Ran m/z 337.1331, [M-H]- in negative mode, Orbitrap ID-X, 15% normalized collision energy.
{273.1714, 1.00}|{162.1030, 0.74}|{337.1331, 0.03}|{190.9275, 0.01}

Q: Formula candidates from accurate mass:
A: C9H23N8O2PS (+0.4 ppm), C12H20F2N4O5 (+0.6 ppm), C17H23ClN2O3 (+1.9 ppm), C16H23N2O4P (+2.5 ppm), C15H22N4O3S (-2.6 ppm); 24 CHNOPSFCl formulas within 5 ppm
Q: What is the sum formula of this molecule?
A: C15H22N4O3S
Q: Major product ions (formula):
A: 273.1714 C15H21N4O-; 162.1030 C9H12N3-
Q: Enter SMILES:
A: N(C(=O)NC1CCCC1)c1cc2c(cc1C)N(C)S(=O)(=O)N2C
